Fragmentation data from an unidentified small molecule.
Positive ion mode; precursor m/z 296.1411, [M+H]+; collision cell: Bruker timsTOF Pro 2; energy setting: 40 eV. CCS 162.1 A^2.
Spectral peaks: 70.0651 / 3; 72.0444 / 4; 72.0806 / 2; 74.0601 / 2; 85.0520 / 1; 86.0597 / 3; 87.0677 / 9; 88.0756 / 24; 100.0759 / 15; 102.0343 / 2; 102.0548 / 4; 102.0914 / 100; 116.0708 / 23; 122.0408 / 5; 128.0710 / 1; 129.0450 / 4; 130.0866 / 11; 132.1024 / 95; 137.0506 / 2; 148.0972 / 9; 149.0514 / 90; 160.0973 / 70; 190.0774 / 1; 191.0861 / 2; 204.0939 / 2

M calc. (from [M+H]+): 296.1411 - 1.0073 = 295.1338 Da
Formula: C14H18FN3O3, +2.0 ppm, RDBE 7 (one of 22 candidates at 10 ppm).
Peak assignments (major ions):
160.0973 C7H14NO3+, loss of C7H5FN2
149.0514 C8H6FN2+, loss of C6H13NO3
132.1024 C6H14NO2+, loss of C8H5FN2O
102.0914 C5H12NO+, loss of C9H7FN2O2
88.0756 C4H10NO+, loss of C10H9FN2O2
So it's COCCN(CC(=O)OC)Cc1nc2c(F)cccc2[nH]1, which fits C14H18FN3O3.
